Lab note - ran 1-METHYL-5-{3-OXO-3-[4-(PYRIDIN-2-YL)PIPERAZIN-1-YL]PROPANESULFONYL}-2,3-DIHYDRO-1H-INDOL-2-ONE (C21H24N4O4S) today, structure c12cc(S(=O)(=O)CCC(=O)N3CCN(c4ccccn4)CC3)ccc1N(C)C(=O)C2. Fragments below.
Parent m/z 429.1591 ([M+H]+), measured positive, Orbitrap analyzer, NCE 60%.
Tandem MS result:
faint	147.091 [C9H11N2+], 162.102 [C9H12N3+], 175.086 [C10H11N2O+], 200.118 [C12H14N3+], 147.067, 162.055, 119.060 [C7H7N2+], 95.060 [C5H7N2+], 134.060 [C8H8NO+]
moderate	98.060 [C5H8NO+], 218.129 [C12H16N3O+], 166.032 [C8H8NOS+], 55.018 [C3H3O+]
intense	194.027 [C9H8NO2S+], 121.076 [C7H9N2+], 164.118 [C9H14N3+]
